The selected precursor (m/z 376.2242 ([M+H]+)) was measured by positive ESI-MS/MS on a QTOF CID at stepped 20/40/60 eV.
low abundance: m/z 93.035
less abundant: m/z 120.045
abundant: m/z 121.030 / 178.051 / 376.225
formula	C20H29N3O4
groups	amide; tertiary amine; benzene ring; piperidine; morpholine
smiles	NC(=O)COc1ccc(C(=O)N2CCC(CCN3CCOCC3)CC2)cc1
